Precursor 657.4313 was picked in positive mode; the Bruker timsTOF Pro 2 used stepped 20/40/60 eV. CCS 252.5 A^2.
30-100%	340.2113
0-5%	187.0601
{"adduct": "[2M+Na]+", "neutral_mass": "317.2216", "precursor_ion": "C34H54N10NaO2+", "fragments": "340.2113 C17H27N5NaO+", "formula": "C17H27N5O", "rdbe": "7", "groups": "urea, pyrimidine", "smiles": "O=C(NCCNc1ncccn1)N(CC1CC1)C1CCCCC1"}
